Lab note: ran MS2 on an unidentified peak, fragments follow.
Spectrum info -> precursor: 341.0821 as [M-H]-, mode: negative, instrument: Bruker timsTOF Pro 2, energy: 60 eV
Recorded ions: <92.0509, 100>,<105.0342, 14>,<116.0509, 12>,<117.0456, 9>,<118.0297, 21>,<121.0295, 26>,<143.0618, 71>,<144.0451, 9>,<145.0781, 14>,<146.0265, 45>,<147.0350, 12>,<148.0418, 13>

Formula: C17H15ClN4O2
Smiles: O=C(Cc1ccc(O)cc1Cl)NCc1cn(-c2ccccc2)nn1
